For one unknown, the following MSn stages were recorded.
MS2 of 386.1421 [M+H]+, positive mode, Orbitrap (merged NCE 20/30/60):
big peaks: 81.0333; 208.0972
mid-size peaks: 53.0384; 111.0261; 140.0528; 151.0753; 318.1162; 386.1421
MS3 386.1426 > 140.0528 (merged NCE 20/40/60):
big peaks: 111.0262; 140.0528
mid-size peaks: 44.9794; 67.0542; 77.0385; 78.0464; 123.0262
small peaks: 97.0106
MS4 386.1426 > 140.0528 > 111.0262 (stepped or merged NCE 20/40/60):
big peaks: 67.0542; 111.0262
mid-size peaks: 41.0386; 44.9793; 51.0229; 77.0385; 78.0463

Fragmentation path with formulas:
C21H24NO4S+ -(C14H14O4)-> C7H10NS+ -(CH3N)-> C6H7S+
1. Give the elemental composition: C21H23NO4S
2. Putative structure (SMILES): c1c(CC(=O)N(CCc2cccs2)Cc2ccco2)ccc(OC)c1OC
